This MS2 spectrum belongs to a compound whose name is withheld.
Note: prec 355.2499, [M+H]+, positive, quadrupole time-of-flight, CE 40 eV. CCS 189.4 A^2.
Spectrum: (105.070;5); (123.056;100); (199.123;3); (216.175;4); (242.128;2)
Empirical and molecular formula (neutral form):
C21H30N4O
Resolved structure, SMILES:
Cc1nn(C)cc1C(=O)NCc1ccccc1CN1CC(C)CC(C)C1
